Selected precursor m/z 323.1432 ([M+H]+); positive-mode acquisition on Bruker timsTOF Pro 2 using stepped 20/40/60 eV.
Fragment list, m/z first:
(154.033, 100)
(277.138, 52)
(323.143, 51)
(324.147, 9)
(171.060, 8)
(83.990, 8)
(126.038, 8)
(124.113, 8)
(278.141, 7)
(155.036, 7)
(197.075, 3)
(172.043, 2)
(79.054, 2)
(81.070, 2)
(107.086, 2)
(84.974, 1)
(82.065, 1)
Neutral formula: C16H22N2O3S. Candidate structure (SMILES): CC(C)c1nc(C(=O)N2C(C(=O)O)CC3CCCCC32)cs1.
